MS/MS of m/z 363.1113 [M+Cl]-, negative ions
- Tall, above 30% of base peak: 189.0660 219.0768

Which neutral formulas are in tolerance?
C18H20N2O4 (-1.2 ppm), C13H29ClN2OS2 (+2.8 ppm), C11H17F5N6 (-4.8 ppm); 26 CHNOPSFCl formulas within 5 ppm
What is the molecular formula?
C18H20N2O4
What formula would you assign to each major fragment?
219.0768 C11H11N2O3-; 189.0660 C10H9N2O2-
How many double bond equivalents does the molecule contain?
10
Which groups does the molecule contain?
amide; alcohol; carbamate; benzene ring
Best-matching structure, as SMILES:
O=C(NC(CO)C(=O)NCc1ccccc1)OCc1ccccc1
Instrument:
Orbitrap ID-X
CE:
20% (normalized)
